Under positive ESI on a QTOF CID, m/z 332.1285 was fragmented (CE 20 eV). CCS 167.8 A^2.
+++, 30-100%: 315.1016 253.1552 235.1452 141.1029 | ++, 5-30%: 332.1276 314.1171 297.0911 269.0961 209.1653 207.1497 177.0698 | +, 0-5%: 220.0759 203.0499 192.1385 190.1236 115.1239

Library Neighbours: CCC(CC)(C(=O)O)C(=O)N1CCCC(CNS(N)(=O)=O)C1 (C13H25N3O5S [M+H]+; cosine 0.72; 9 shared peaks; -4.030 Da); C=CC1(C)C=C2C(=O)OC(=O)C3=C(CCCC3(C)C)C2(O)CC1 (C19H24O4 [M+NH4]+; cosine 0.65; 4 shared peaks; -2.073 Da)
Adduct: [M+H]+
Formula: C13H21N3O5S
Fragments: 315.1016 C13H19N2O5S+, 253.1552 C13H21N2O3+, 235.1452 C13H19N2O2+
Groups: carboxylic acid; amide; sulfonamide; piperidine
Smiles: NS(=O)(=O)NCC1CCCN(C(=O)C2(C(=O)O)CC=CC2)C1
